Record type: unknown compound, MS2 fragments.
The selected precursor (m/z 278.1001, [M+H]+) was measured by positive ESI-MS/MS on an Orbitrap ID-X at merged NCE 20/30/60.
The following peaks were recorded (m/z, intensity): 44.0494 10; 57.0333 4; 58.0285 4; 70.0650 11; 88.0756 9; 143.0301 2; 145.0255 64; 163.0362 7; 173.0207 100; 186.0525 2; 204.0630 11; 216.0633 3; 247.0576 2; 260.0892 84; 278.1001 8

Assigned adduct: [M+H]+. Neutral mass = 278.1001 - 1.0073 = 277.0928 Da.
Of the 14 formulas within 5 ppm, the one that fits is C12H14F3NO3 (+0.9 ppm, RDBE 5).
Observed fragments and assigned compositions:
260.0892 C12H13F3NO2+, loss of water (H2O)
204.0630 C9H9F3NO+, loss of C3H6O2
173.0207 C8H4F3O+, loss of C4H11NO2
145.0255 C7H4F3+, loss of C5H11NO3
70.0650 C4H8N+, loss of C8H7F3O3
Each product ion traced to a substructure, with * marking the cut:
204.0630 *N(C)C(=O)c1ccc(C(F)F)c(F)c1
173.0207 *C(=O)c1ccc(C(F)F)c(F)c1
145.0255 *c1ccc(C(F)F)c(F)c1
Final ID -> CN(CC(O)CO)C(=O)c1ccc(C(F)F)c(F)c1 | C12H14F3NO3
